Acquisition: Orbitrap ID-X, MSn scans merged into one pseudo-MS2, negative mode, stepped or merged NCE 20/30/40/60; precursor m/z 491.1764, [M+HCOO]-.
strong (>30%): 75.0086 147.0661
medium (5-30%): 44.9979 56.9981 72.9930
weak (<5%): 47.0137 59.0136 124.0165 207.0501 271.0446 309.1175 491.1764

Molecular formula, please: C20H30O11. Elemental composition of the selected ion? C21H31O13-. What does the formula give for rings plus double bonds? 6. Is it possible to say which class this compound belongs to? Benzenoids > Benzene and substituted derivatives. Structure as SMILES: CCC(C)(O)C(O)C(=O)OCc1ccc(OC2OC(CO)C(O)C(O)C2O)c(OC)c1.
